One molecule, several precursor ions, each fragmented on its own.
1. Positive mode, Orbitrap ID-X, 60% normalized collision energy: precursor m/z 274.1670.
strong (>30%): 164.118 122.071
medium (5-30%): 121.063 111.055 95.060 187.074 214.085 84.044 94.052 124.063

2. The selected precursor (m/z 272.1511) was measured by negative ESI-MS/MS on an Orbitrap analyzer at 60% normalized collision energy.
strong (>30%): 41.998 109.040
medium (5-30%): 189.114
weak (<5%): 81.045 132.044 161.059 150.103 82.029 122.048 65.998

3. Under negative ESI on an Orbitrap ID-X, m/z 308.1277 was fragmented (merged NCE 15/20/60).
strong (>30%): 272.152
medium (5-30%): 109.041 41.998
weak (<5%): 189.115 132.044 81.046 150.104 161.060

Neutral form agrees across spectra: 273.1597 from 274.1670 as [M+H]+; 273.1584 from 272.1511 as [M-H]-; 273.1583 from 308.1277 as [M+Cl]-.
- Formula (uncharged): C14H19N5O
- What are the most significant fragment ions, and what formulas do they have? from the [M+Cl]- precursor, 272.152 C14H18N5O-; 109.041 C5H5N2O-; 41.998 CNO-
- Enter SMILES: C(C)(C)Cc1cc(NCc2nc(C)cc(=O)[nH]2)ncn1
